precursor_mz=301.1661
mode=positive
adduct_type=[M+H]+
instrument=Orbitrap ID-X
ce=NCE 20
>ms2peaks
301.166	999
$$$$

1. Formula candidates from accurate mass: C16H20N4O2 (+0.7 ppm), C9H20N10S (-1.6 ppm), C16H28OS2 (+2.2 ppm); 13 CHNOPSFCl formulas within 5 ppm
2. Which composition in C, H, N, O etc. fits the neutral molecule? C16H20N4O2
